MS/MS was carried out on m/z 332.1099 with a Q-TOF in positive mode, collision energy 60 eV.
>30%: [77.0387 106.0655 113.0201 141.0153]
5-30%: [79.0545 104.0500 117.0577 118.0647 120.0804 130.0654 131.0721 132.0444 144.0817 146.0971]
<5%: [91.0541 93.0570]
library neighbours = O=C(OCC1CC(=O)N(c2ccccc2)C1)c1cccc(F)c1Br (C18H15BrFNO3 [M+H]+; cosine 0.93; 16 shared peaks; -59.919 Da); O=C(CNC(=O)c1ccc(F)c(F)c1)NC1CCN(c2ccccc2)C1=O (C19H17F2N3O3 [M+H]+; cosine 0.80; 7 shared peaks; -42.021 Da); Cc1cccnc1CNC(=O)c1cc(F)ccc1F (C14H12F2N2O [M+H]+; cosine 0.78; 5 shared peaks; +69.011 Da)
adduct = [M+H]+
formula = C18H15F2NO3
fragments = 141.0153 C7H3F2O+; 130.0654 C9H8N+; 117.0577 C8H7N+; 113.0201 C6H3F2+; 106.0655 C7H8N+; 104.0500 C7H6N+; 79.0545 C6H7+; 77.0387 C6H5+
diagnostic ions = 77.0387 = phenyl
rdbe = 11
smiles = O=C(OCC1CC(=O)N(c2ccccc2)C1)c1c(F)cccc1F
name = (5-oxo-1-phenylpyrrolidin-3-yl)methyl 2,6-difluorobenzoate
